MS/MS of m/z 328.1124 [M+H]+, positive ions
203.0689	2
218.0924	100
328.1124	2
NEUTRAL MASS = 327.1041
FORMULA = C17H17N3O2S
SMILES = COc1cc2ncnc(N3CCc4sccc4C3)c2cc1OC
INSTRUMENT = Orbitrap ID-X
COLLISION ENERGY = NCE 45%
